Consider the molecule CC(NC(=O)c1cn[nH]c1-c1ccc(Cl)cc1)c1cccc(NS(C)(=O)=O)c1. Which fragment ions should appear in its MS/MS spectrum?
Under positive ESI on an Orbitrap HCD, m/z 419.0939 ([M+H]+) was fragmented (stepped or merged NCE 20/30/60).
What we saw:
91.0539 | 0.26 <C7H7+>; 118.0649 | 0.51 <C8H8N+>;
119.0727 | 0.42 <C8H9N+>; 120.0805 | 0.19 <C8H10N+>;
178.0054 | 0.07; 198.0582 | 1.00 <C9H12NO2S+>;
205.0164 | 0.52 <C10H6ClN2O+>; 222.0429 | 0.93 <C10H9ClN3O+>
